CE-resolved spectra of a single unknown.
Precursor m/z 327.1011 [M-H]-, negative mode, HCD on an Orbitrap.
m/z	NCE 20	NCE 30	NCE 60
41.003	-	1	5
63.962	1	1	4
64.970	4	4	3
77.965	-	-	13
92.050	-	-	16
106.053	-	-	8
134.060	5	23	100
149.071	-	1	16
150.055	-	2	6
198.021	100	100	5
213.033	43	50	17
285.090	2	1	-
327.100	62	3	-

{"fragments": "213.033 C8H9N2O3S-; 198.021 C8H8NO3S-", "formula": "C14H20N2O5S", "smiles": "CC(=O)Nc1ccc(S(=O)(=O)NC(CC(C)C)C(=O)O)cc1"}
